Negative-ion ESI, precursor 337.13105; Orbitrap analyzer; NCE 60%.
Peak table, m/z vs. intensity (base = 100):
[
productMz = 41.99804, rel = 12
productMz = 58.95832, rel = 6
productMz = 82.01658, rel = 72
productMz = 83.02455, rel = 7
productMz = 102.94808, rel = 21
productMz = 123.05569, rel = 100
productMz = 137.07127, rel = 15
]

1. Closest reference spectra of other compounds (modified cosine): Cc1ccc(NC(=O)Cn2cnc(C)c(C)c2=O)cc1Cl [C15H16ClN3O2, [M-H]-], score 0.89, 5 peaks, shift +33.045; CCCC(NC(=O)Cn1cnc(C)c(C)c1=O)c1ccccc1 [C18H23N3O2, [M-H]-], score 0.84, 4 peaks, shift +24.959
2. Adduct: [M-H]-
3. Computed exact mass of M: 338.1379
4. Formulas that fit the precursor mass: C12H23ClF4N2O2 (-0.3 ppm), C18H18N4O3 (+1.3 ppm), C13H19ClN8O (+3.8 ppm), C14H26O7S (-4.7 ppm); 26 CHNOPSFCl formulas within 5 ppm
5. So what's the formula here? C18H18N4O3
6. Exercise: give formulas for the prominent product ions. 123.05569 C6H7N2O-; 41.99804 CNO-
7. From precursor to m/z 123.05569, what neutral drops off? C12H10N2O2
8. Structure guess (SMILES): Cc1ncn(CC(=O)NCc2cncc(-c3ccco3)c2)c(=O)c1C
